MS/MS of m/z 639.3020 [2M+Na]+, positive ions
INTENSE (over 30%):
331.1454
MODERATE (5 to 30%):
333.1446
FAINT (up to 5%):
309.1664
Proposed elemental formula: C16H24N2O2S
Instrument: Bruker timsTOF Pro 2
CE: 40 eV
Collision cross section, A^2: 268.4
